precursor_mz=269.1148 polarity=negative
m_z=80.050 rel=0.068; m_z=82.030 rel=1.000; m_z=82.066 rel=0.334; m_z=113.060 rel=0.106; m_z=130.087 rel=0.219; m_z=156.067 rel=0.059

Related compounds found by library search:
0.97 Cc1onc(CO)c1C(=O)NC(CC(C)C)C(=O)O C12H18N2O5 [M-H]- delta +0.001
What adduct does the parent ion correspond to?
[M-H]-
exact_mass_neutral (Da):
270.1216
Write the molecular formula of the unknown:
C12H18N2O5
Fragment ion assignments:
156.067 C7H10NO3-, 130.087 C6H12NO2-, 113.060 C6H9O2-, 82.066 C5H8N-, 82.030 C4H4NO-, 80.050 C5H6N-
Number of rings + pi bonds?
5
Top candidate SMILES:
CCCCC(NC(=O)c1c(CO)noc1C)C(=O)O
Instrument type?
Bruker timsTOF Pro 2
Collision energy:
40 eV
CCS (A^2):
236.9
